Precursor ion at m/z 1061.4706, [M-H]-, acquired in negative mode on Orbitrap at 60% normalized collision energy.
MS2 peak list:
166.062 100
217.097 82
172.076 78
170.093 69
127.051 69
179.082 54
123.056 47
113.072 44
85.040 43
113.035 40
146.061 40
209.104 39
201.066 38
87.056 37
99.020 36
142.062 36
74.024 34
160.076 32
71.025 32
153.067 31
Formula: C54H66N10O13
Smiles: CC(NC(=O)C(Cc1ccccc1)NC(=O)C(CCC(N)=O)NC(=O)CNC(=O)C1CCCN1C(=O)C(Cc1ccccc1)NC(=O)C(N)Cc1ccc(O)cc1)C(=O)NC(Cc1ccccc1)C(=O)NC(CO)C(=O)O
Name: chemerin C-terminal peptide
